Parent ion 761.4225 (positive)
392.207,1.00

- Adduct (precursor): [2M+Na]+
- Anyone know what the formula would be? C20H27N5O2
- Assign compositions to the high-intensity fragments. 392.207 C20H27N5NaO2+
- Which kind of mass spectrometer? Bruker timsTOF Pro 2
- Which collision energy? 60 eV
- CCS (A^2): 272.9
